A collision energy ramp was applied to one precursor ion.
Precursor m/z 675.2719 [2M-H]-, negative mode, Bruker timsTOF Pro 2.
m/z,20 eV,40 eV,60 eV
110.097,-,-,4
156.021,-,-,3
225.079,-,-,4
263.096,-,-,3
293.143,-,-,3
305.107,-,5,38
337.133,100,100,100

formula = C17H23ClN2O3
smiles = O=C(O)CC1(CN2CCN(c3cc(OC)ccc3Cl)CC2)CC1
